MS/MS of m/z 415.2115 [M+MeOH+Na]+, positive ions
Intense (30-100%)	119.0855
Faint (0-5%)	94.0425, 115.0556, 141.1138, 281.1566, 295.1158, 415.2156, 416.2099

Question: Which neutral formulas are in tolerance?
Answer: C22H24N4O (+2.9 ppm), C9H29ClN10OS (+7.1 ppm), C16H29ClN4O3 (+9.0 ppm); 48 CHNOPSFCl formulas within 10 ppm
Question: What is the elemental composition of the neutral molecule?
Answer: C22H24N4O
Question: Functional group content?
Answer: amide; benzene ring
Question: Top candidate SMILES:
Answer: n1nn(C)c2ccc(C(=O)N(C3CC3)C3CC(c4ccccc4C)C3)cc12
Question: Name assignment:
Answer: N-cyclopropyl-1-methyl-N-[3-(2-methylphenyl)cyclobutyl]-1H-1,2,3-benzotriazole-5-carboxamide
Question: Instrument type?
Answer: Bruker timsTOF Pro 2
Question: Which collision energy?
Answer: 20 eV
Question: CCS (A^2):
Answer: 201.8
